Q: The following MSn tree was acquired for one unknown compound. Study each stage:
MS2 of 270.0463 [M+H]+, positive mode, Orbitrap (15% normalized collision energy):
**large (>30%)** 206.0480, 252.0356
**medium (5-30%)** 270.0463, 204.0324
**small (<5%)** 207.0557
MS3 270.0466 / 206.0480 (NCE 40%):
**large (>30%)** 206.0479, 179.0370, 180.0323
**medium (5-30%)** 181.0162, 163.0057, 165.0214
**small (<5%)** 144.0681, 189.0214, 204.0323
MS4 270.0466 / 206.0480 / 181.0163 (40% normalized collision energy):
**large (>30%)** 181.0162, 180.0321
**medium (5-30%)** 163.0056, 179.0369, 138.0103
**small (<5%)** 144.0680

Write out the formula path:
C11H13ClN3OS+, minus CH4OS gives C10H9ClN3+
formula	C11H12ClN3OS
smiles	c1cc2cc(Cl)cnc2nc1NCC[S+](C)[O-]
